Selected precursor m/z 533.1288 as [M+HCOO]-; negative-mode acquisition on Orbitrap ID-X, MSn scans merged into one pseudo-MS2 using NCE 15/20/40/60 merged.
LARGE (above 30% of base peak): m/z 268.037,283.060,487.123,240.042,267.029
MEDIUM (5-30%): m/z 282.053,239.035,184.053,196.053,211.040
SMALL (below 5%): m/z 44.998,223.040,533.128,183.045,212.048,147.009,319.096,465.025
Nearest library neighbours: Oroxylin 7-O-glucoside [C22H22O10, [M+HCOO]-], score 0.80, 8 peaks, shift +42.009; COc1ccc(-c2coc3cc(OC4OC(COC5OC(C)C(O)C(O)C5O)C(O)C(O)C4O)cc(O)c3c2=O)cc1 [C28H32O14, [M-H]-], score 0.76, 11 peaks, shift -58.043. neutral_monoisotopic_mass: 488.1319. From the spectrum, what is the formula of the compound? C24H24O11. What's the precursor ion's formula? C25H25O13-. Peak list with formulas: 487.123 C24H23O11-; 283.060 C16H11O5-; 282.053 C16H10O5-; 268.037 C15H8O5-; 267.029 C15H7O5-; 240.042 C14H8O4-; 239.035 C14H7O4-; 44.998 CHO2-. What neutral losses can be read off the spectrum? CH2O2 (formic acid from the adduct) to 487.123. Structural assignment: COc1cc2c(=O)c(-c3ccc(O)cc3)coc2cc1OC1OC(COC(C)=O)C(O)C(O)C1O. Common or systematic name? 6''-O-ACETYLGLYCITIN. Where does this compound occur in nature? Glycine max.
